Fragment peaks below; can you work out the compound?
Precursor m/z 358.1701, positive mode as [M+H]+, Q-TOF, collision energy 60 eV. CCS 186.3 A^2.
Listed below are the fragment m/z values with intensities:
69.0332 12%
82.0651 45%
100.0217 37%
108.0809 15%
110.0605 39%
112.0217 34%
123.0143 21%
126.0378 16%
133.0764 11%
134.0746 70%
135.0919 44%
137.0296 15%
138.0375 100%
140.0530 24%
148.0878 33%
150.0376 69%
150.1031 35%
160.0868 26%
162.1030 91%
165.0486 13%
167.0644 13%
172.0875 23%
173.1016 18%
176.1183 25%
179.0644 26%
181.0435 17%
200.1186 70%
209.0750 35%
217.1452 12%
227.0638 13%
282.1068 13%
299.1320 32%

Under [M+H]+, neutral M equals 358.1701 - 1.0073 = 357.1628 Da.
Of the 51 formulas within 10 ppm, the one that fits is C18H23N5OS (+1.4 ppm, RDBE 10).
Fragments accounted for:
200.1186 C12H14N3+, loss of C6H10N2OS
162.1030 C9H12N3+, loss of C9H12N2OS
150.0376 C8H8NS+, loss of C10H16N4O
138.0375 C7H8NS+, loss of C11H16N4O
82.0651 C5H8N+, loss of C13H16N4OS
Identified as N-[3-(4-methyl-1,3-thiazol-2-yl)-1-(5,6,7,8-tetrahydroquinazolin-4-yl)pyrrolidin-3-yl]acetamide (C18H23N5OS); SMILES: CC(=O)NC1(c2nc(C)cs2)CCN(c2ncnc3c2CCCC3)C1
